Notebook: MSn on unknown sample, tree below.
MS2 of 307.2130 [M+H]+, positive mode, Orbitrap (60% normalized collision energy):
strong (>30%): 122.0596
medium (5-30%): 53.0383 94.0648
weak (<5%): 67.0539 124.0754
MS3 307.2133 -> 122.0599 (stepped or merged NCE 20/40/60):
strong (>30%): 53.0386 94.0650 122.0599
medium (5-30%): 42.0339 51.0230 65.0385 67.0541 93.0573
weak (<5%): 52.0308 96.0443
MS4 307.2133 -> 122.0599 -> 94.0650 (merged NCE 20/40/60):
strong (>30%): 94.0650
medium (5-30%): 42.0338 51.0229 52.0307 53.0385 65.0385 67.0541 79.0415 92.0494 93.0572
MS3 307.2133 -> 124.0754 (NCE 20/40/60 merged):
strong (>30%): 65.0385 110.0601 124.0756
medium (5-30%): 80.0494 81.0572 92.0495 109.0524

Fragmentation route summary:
C16H27N4O2+ -(C9H19N3O)-> C7H8NO+ -(CO)-> C6H8N+
C16H27N4O2+ -(C9H17N3O)-> C7H10NO+
1. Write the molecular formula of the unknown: C16H26N4O2
2. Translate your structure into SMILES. COc1ccc(CN2CCN(C(=O)NC(C)(C)C)CC2)cn1
3. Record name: N-TERT-BUTYL-4-[(6-METHOXYPYRIDIN-3-YL)METHYL]PIPERAZINE-1-CARBOXAMIDE
